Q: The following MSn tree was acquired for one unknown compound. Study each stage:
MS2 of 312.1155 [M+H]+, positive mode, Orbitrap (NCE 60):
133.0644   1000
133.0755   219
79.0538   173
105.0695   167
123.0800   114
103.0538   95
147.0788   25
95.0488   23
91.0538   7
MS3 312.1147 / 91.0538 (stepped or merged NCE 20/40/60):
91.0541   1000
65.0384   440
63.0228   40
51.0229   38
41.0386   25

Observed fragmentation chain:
C17H18N3OS+, minus C10H11N3OS gives C7H7+
Question: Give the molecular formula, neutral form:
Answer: C17H17N3OS
Question: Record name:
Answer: 4-ETHYL-N-[2-METHYL-5-(1H-PYRAZOL-5-YL)THIOPHEN-3-YL]BENZAMIDE
Question: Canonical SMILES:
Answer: CCc1ccc(C(=O)Nc2cc(-c3ccn[nH]3)sc2C)cc1
